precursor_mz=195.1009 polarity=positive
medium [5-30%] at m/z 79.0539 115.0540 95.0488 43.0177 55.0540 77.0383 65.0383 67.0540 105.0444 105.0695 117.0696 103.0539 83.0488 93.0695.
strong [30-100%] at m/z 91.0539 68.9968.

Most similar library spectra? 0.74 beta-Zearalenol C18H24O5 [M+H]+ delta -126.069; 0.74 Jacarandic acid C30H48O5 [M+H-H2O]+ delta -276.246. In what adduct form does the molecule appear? [M+H]+. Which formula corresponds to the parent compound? C11H14O3. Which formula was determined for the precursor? C11H15O3+. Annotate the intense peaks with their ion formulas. 115.0540 C9H7+; 95.0488 C6H7O+; 91.0539 C7H7+. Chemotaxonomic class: Pyranones and derivatives. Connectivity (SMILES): CCC=Cc1c(OC)cc(=O)oc1C. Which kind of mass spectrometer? Orbitrap ID-X. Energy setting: NCE 60%.
